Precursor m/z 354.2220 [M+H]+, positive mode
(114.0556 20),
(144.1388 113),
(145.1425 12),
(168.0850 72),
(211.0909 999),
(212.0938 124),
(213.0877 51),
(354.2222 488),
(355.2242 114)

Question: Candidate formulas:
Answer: C11H31N9S2 (+1.0 ppm), C18H31N3O2S (+2.9 ppm), C18H28FN3O3 (+9.2 ppm); 29 CHNOPSFCl formulas within 10 ppm
Question: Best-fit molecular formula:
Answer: C18H31N3O2S
Question: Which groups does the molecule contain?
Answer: urea; morpholine; thiazole
Question: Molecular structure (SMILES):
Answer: CC(C)CC1COCCN1C(=O)NCCc1nc(C(C)(C)C)cs1
Question: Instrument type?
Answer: Bruker timsTOF Pro 2
Question: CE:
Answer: 20 eV
Question: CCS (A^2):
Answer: 189.0
